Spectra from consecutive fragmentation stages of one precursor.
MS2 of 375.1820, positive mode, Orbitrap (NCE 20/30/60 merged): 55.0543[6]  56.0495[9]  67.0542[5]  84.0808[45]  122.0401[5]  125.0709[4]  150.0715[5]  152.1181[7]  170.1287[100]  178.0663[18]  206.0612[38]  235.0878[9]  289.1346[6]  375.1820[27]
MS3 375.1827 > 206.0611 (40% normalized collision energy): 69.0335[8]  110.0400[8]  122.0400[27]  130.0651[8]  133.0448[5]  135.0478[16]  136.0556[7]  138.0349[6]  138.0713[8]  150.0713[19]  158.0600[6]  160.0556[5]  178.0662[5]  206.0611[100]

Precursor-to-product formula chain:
C19H24FN4O3+ -(C8H15N3O)-> C11H9FNO2+
So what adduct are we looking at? [M+H]+
Give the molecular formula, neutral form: C19H23FN4O3
What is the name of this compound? 1-{1-[1-(4-fluorophenyl)-2-oxopyrrolidine-3-carbonyl]piperidin-4-yl}imidazolidin-2-one
Report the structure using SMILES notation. O=C(C1CCN(c2ccc(F)cc2)C1=O)N1CCC(N2CCNC2=O)CC1
